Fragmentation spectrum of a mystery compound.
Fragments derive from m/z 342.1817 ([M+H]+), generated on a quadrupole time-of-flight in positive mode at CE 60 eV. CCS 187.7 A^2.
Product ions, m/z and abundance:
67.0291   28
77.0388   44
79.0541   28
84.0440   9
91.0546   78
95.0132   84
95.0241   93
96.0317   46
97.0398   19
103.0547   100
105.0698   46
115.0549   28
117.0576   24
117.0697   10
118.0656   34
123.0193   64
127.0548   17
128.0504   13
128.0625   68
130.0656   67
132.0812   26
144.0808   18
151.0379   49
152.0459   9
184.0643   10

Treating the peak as [M+H]+ leaves a neutral of 342.1817 - 1.0073 = 341.1744 Da.
Tolerance 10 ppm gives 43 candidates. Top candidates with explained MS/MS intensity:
C19H23N3O3 +1.4 ppm, 100%
C13H24N7O2P +4.4 ppm, 100%
C12H20FN9O2 +5.9 ppm, 100%
C14H21F2N7O -9.2 ppm, 100%
C15H19N9O +9.3 ppm, 100%
Both C19H23N3O3 and C15H19N9O account for the product ions equally. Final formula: C19H23N3O3 (+1.4 ppm, RDBE 10).
Key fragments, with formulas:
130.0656 C9H8N+, loss of C10H16N2O3
128.0625 C10H8+, loss of C9H16N3O3
123.0193 C5H3N2O2+, loss of C14H21NO
103.0547 C8H7+, loss of C11H17N3O3
95.0241 C4H3N2O+, loss of C15H21NO2
95.0132 C5H3O2+, loss of C14H21N3O
91.0546 C7H7+, loss of C12H17N3O3; benzyl/tropylium
Putative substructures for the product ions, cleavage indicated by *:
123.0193 *C(=O)c1ccc(=O)n(*)n1
103.0547 *CC(*)c1ccccc1
95.0241 *c1ccc(=O)n(*)n1
91.0546 *C(*)c1ccccc1
What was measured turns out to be CCCn1nc(C(=O)N2CC(C)OC(c3ccccc3)C2)ccc1=O, i.e. C19H23N3O3.
